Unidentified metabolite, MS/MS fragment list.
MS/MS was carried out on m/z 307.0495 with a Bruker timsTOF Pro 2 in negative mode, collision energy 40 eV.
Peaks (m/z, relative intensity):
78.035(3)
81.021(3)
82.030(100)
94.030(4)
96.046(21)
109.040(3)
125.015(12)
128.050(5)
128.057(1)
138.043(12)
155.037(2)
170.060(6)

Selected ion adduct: [M-H]-. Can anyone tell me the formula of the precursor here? C14H12ClN2O4-. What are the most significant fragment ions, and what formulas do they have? 138.043 C6H6N2O2-, 128.050 C9H6N-, 82.030 C4H4NO-. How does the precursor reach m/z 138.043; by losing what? C8H6ClO2. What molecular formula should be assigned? C14H13ClN2O4. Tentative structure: Clc1ccccc1CN(CC(=O)O)C(=O)c1cc(C)on1.
